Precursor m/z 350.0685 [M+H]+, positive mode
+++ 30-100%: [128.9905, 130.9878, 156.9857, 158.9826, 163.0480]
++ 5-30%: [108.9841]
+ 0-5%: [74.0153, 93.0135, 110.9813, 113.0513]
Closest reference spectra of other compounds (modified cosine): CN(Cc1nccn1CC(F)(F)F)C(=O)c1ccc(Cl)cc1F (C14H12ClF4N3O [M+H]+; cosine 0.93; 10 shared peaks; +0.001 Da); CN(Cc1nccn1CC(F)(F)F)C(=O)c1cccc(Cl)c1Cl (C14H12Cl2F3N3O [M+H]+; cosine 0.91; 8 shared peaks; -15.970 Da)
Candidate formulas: C14H12ClF4N3O (+2.1 ppm), C11H10F3N5O5 (-6.2 ppm), C9H15ClF3N5O2S (+7.2 ppm); 100 CHNOPSFCl formulas within 10 ppm
Elemental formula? C14H12ClF4N3O
Does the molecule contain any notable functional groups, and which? amide; benzene ring; imidazole; trifluoromethyl; aryl fluoride; aryl chloride
SMILES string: CN(Cc1nccn1CC(F)(F)F)C(=O)c1ccc(F)cc1Cl
MS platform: Bruker timsTOF Pro 2
Which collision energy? 60 eV
CCS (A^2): 168.6
